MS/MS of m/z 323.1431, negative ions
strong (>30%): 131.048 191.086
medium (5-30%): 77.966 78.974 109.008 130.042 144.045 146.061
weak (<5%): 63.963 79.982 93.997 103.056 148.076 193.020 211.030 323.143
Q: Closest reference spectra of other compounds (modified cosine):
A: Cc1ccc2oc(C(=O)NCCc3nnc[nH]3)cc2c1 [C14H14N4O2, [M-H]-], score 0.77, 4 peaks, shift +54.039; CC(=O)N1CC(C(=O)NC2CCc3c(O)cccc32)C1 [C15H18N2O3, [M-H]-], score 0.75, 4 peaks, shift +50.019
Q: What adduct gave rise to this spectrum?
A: [M-H]-
Q: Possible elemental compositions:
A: C16H24N2O3S (-1.2 ppm), C16H21F5O (-2.7 ppm), C13H25FN2O4S (-4.7 ppm), C14H23F3N2OS (+6.3 ppm); 42 CHNOPSFCl formulas within 10 ppm
Q: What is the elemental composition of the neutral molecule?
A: C16H24N2O3S
Q: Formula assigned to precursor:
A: C16H23N2O3S-
Q: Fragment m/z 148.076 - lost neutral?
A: C7H13NO2S
Q: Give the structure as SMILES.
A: CN(C1CCCCC1)S(=O)(=O)NC1CCc2c(O)cccc21
Q: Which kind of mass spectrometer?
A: Bruker timsTOF Pro 2
Q: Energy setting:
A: 40 eV
Q: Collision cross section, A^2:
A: 180.6
